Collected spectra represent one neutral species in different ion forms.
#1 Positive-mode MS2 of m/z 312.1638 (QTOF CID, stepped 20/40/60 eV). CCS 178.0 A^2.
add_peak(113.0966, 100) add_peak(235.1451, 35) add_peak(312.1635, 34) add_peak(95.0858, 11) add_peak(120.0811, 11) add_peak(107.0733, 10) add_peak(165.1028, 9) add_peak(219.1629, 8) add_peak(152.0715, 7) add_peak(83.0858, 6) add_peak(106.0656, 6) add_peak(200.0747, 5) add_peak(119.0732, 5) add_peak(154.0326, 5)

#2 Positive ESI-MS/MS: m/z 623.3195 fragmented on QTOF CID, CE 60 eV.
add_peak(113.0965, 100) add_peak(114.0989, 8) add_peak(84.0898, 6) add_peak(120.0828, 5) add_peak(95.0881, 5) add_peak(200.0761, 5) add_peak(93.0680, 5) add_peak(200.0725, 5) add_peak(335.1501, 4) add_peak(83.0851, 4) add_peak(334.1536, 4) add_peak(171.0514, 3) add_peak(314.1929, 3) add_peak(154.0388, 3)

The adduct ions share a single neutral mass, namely 311.1565 from 312.1638 as [M+H]+; 311.1561 from 623.3195 as [2M+H]+.
FORMULA	C16H25NO3S
FRAGMENTS	from the [2M+H]+ precursor, 200.0725 C9H14NO2S+, 113.0965 C7H13O+, 93.0680 C7H9+, 83.0851 C6H11+
SMILES	CCS(=O)(=O)c1ccc(N(C)CCC2CCOCC2)cc1
